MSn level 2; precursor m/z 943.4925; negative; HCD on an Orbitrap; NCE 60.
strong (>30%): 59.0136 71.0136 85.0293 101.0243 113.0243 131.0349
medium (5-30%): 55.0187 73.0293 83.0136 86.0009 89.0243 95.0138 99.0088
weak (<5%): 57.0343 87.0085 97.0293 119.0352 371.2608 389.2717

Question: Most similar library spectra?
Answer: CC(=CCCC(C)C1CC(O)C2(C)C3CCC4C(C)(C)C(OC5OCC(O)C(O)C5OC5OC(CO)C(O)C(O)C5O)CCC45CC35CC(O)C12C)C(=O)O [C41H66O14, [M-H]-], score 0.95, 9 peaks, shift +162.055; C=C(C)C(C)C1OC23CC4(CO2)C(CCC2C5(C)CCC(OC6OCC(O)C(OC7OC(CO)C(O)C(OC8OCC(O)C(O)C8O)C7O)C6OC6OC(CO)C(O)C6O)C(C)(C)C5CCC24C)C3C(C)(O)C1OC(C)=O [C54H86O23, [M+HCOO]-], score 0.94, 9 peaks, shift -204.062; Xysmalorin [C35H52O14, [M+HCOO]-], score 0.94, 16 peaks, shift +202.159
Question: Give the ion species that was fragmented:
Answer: [M+HCOO]-
Question: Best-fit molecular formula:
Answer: C46H74O17
Question: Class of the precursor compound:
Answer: Lipids and lipid-like molecules / Prenol lipids
Question: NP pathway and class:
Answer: Terpenoids; Triterpenoids; Dammarane and Protostane triterpenoids
Question: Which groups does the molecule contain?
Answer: alcohol, glycoside, steroid-type tetracycle
Question: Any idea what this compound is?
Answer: Bacopasaponin C
Question: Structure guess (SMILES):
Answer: CC(C)=CC1COC23CC4(CO2)C(CCC2C5(C)CCC(OC6OCC(O)C(OC7OC(CO)C(O)C(O)C7O)C6OC6OC(CO)C(O)C6O)C(C)(C)C5CCC24C)C3C1(C)O
